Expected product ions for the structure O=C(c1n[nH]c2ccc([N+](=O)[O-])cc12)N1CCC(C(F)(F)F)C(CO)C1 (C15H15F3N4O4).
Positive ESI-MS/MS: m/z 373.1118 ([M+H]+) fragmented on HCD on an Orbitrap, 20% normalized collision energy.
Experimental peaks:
strong (>30%): 166.084 [C7H11F3N+] 184.095 [C7H13F3NO+] 208.036 373.112 [C15H16F3N4O4+]
medium (5-30%): 355.101 [C15H14F3N4O3+]
